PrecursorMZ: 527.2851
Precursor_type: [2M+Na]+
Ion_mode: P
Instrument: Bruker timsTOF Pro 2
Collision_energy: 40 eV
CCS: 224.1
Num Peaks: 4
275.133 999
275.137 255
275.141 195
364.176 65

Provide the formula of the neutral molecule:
C13H20N2O3
Annotate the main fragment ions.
275.137 C13H20N2NaO3+
Hydrogen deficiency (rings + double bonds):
5
